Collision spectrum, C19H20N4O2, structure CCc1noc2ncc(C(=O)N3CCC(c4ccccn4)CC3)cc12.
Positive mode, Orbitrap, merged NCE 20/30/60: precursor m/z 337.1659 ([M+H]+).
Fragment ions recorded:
s, 30-100% at m/z 147.019; 163.123; 175.050; 309.135; 337.166.
m, 5-30% at m/z 64.018; 82.029; 119.024; 137.035; 146.097; 161.107.
w, 0-5% at m/z 104.013.
